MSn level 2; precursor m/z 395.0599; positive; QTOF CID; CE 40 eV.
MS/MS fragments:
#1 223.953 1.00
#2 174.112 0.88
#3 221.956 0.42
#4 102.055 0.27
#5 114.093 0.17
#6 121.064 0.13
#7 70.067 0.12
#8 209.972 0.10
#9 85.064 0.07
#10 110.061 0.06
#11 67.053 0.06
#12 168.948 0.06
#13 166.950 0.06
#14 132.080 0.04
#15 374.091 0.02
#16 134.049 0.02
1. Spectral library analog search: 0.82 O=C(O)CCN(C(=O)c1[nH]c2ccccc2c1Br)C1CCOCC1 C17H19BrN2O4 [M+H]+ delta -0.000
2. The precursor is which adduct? [M+H]+
3. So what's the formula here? C17H19BrN2O4
4. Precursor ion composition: C17H20BrN2O4+
5. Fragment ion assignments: 221.956 C9H5BrNO+; 174.112 C8H16NO3+; 114.093 C6H12NO+; 102.055 C4H8NO2+; 70.067 C4H8N+
6. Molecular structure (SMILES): O=C(O)CCN(C(=O)c1cc2cc(Br)ccc2[nH]1)C1CCOCC1
